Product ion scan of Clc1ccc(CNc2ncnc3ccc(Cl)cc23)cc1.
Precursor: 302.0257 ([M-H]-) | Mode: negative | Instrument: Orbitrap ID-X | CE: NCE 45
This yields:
135.995 15
149.998 3
163.006 24
165.022 30
176.001 100
177.009 5
181.016 4
239.038 4
266.048 5
275.014 10
284.999 2
302.025 82
